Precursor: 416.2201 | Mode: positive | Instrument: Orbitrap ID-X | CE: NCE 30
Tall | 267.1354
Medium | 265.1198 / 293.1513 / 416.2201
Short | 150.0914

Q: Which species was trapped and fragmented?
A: [M+H]+
Q: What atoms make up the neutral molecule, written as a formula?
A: C23H25N7O
Q: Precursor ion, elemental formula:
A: C23H26N7O+
Q: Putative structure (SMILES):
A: COc1ccccc1N1CCN(c2nc(Nc3ccccc3)c3cnn(C)c3n2)CC1
